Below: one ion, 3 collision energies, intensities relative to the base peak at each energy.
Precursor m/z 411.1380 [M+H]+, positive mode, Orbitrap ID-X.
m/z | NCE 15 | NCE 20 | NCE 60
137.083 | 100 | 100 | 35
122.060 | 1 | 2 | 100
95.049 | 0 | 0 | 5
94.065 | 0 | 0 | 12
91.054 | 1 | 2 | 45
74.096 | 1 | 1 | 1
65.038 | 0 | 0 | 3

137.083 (C8H11NO+) is most intense at low collision energy but is overtaken by 122.060 (C7H8NO+) at high collision energy.
Q: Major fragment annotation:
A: 137.083 C8H11NO+, 122.060 C7H8NO+, 94.065 C6H8N+, 91.054 C7H7+
Q: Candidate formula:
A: C22H22N2O4S
Q: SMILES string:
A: c1cccc(CNC(=O)c2ccc(S(=O)(=O)N(C)c3ccccc3OC)cc2)c1
